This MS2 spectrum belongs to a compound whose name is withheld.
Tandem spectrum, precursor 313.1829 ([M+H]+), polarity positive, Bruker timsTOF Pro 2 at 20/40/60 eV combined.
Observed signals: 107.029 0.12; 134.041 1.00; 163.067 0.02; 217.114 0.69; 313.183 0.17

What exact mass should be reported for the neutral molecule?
312.1750
Ion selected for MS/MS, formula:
C18H22FN4+
Can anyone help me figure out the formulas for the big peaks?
217.114 C13H14FN2+; 134.041 C8H5FN+; 107.029 C7H4F+
Annotation, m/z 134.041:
C8H5FN+
Interpret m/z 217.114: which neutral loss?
C5H8N2
Formula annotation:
C18H21FN4
Determine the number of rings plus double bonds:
10
Functional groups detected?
tertiary amine, nitrile, benzene ring, pyrrolidine, pyrazole, aryl fluoride
Output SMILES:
Cc1cc(C)n(CC2CCCN2Cc2ccc(F)cc2C#N)n1
